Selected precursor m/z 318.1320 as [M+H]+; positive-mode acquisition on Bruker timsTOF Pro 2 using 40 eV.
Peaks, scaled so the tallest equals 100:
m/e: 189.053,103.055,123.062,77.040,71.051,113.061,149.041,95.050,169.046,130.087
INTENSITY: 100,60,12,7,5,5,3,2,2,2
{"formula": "C15H18F3NO3", "smiles": "CC(NC(=O)CC1CCCO1)c1ccc(OC(F)(F)F)cc1"}
